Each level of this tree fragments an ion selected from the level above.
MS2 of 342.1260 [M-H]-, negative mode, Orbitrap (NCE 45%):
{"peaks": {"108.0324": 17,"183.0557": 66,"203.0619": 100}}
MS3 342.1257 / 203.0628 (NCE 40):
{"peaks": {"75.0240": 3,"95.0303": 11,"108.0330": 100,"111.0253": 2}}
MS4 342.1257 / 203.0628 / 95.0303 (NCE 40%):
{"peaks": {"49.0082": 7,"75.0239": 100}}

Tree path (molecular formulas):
C18H17FN3O3-, minus C7H9NO2 gives C11H8FN2O-, minus C5H4N2O gives C6H4F-
Give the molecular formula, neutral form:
C18H18FN3O3
Deduced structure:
O=C(CC1CCCC(=O)N1)Nc1ccc(Oc2ccccc2F)nc1
